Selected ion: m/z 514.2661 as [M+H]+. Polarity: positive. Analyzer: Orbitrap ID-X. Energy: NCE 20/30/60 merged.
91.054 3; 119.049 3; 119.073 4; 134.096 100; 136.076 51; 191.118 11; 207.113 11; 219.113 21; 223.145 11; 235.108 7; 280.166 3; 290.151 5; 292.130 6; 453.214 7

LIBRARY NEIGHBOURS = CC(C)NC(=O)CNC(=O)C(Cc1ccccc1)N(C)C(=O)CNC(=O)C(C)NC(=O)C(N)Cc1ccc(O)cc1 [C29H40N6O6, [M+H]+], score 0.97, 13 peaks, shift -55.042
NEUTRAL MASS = 513.2587
FORMULA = C26H35N5O6
RDBE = 12
GROUPS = amide, phenol, alcohol, primary amine, benzene ring
SMILES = CC(NC(=O)C(N)Cc1ccc(O)cc1)C(=O)NCC(=O)N(C)C(Cc1ccccc1)C(=O)NCCO
NAME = DAMGO
